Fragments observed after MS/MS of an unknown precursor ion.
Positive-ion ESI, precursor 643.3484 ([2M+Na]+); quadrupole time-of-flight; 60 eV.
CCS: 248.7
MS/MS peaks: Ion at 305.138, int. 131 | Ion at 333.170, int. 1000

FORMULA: C18H22N4O
SMILES: O=C(NCc1nncn1C1CC1)C1(Cc2ccccc2)CCC1
